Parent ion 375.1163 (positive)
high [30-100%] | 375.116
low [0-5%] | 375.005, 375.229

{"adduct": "[M+H]+", "formula": "C20H12F2N6", "instrument": "Orbitrap ID-X", "collision_energy": "NCE 20"}
